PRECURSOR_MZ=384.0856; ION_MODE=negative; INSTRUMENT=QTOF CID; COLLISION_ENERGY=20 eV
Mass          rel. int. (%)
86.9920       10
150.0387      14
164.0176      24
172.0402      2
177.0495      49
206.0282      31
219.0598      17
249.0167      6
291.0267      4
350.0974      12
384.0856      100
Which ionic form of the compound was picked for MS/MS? [M-H]-. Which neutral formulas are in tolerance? C12H16F4N5O3P (+0.5 ppm), C19H19N3O2S2 (+2.6 ppm), C12H24N3O5PS2 (+8.8 ppm); 149 CHNOPSFCl formulas within 10 ppm. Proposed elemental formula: C19H19N3O2S2. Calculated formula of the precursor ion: C19H18N3O2S2-. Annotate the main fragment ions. 219.0598 C11H11N2OS-, 177.0495 C9H9N2S-, 164.0176 C8H6NOS-, 150.0387 C8H8NS-, 86.9920 C3H3OS-. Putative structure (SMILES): O=C(CSCc1nc2sc3c(c2c(=O)[nH]1)CCCC3)Nc1ccccc1.
